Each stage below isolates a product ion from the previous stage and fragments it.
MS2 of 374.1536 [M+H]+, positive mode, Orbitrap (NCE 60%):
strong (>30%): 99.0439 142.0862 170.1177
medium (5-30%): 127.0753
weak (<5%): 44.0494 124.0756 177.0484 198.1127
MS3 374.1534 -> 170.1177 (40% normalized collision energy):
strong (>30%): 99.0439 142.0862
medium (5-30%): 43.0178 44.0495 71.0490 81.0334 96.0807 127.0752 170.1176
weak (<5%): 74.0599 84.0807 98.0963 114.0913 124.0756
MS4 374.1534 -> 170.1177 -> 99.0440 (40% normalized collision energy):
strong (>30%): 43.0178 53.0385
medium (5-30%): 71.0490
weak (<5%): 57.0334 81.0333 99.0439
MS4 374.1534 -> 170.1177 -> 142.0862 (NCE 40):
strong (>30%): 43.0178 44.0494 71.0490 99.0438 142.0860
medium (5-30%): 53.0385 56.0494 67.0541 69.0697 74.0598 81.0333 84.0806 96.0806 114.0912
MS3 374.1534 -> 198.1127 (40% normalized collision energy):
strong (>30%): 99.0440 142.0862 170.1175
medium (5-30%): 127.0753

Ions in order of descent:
C19H24N3O3S+ -(C10H8N2OS)-> C9H16NO2+ -(C4H9N)-> C5H7O2+
C19H24N3O3S+ -(C10H8N2OS)-> C9H16NO2+ -(C2H4)-> C7H12NO2+
C19H24N3O3S+ -(C9H8N2S)-> C10H16NO3+
- Elemental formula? C19H23N3O3S
- Which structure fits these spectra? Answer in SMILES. s1cc(-c2ccccc2)nc1NC(=O)CN1CCCC(C(=O)OCC)C1
